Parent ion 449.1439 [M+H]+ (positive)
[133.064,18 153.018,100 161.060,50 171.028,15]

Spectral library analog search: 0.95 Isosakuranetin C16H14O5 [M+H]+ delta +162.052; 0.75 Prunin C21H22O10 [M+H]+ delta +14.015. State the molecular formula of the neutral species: C22H24O10. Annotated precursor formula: C22H25O10+. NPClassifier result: Shikimates and Phenylpropanoids > Flavonoids > Flavanones. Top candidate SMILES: COc1ccc(C2CC(=O)c3c(O)cc(OC4OC(CO)C(O)C(O)C4O)cc3O2)cc1. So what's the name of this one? Isosakuranin. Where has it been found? Prunus verecunda, Prunus leveilleana and others. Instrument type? Orbitrap ID-X. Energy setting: 60% (normalized).
